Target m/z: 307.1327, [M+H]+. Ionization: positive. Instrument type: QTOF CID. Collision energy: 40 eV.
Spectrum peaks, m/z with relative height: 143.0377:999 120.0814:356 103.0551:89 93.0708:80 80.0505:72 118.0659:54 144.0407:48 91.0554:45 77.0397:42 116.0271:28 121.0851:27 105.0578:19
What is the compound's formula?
C15H19ClN4O
Structure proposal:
Cc1nn(CC(=O)N2CCCC2c2ccc[nH]2)c(C)c1Cl
Putative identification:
2-(4-chloro-3,5-dimethyl-1H-pyrazol-1-yl)-1-[2-(1H-pyrrol-2-yl)pyrrolidin-1-yl]ethan-1-one
